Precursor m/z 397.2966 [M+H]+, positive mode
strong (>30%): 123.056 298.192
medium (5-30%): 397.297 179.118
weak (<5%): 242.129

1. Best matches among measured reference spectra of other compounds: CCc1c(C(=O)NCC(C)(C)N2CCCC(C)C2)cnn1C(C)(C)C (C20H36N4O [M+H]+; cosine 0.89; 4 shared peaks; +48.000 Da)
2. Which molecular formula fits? C24H36N4O
3. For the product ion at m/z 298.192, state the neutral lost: C6H13N
4. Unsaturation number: 9
5. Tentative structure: Cc1nn(C(C)(C)C)c(C)c1C(=O)NCC(c1ccccc1)N1CCC(C)CC1
6. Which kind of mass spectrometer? Bruker timsTOF Pro 2
7. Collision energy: stepped 20/40/60 eV
8. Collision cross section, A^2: 208.7
